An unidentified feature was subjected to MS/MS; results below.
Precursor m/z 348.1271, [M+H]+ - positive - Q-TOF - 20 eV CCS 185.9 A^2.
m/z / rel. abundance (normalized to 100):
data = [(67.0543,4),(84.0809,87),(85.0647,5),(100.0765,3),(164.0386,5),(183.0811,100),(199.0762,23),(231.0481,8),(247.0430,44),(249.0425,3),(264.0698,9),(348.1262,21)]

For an [M+H]+ ion, the uncharged species has mass 348.1271 - 1.0073 = 347.1198 Da.
Neutral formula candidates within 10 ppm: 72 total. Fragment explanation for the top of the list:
C11H27ClN3O3PS -0.3 ppm, 99%
C18H21NO4S +2.0 ppm, 99%
C10H25N3O6S2 +3.9 ppm, 98%
C19H14FN5O +4.6 ppm, 99%
C12H22N5O3PS +5.0 ppm, 99%
The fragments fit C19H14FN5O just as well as C18H21NO4S, but the true formula is C18H21NO4S (+2.0 ppm, RDBE 9).
Reading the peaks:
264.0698 C13H14NO3S+, loss of C5H8O
247.0430 C13H11O3S+, loss of C5H11NO
231.0481 C13H11O2S+, loss of C5H11NO2
183.0811 C13H11O+, loss of C5H11NO3S
164.0386 C5H10NO3S+, loss of C13H12O
85.0647 C5H9O+, loss of C13H13NO3S
84.0809 C5H10N+, loss of C13H12O4S
67.0543 C5H7+, loss of C13H15NO4S
ID: c1cc(OC)ccc1-c1ccc(S(=O)(=O)NCC2CCCO2)cc1  FORMULA: C18H21NO4S
